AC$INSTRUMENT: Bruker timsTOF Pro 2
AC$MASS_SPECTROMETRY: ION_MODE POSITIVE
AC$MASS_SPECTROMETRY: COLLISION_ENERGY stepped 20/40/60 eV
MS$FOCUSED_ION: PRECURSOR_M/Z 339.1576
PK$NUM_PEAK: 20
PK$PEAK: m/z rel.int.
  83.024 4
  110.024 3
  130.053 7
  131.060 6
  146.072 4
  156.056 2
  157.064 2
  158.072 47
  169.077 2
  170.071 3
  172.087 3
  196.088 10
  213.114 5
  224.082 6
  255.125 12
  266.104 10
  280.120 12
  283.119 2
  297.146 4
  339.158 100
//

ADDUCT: [M+H]+
NEUTRAL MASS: 338.1491
PRECURSOR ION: C17H19N6O2+
FRAGMENTS: 280.120 C15H14N5O+, 266.104 C14H12N5O+, 255.125 C14H15N4O+, 196.088 C12H10N3+, 158.072 C9H8N3+
FORMULA: C17H18N6O2
RDBE: 12
GROUPS: amide; aniline nitrogen; pyridine; pyrrolidine
SMILES: CC(=O)NC1(c2nc(C)no2)CCN(c2ccnc3ccncc23)C1
NAME: N-[3-(3-methyl-1,2,4-oxadiazol-5-yl)-1-(1,6-naphthyridin-4-yl)pyrrolidin-3-yl]acetamide
